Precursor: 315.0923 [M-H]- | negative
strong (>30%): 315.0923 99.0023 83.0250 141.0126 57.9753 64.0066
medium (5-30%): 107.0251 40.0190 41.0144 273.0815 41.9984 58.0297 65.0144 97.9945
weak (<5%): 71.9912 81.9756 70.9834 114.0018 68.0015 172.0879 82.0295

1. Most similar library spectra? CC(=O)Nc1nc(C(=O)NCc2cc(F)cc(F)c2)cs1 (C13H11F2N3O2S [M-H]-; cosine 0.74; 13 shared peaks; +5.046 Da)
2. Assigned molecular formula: C15H16N4O2S
3. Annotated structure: CC(=O)Nc1nc(C(=O)Nc2ccc3c(c2)N(C)CC3)cs1
4. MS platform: Orbitrap ID-X, MSn scans merged into one pseudo-MS2
5. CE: stepped or merged NCE 20/30/40/45/60
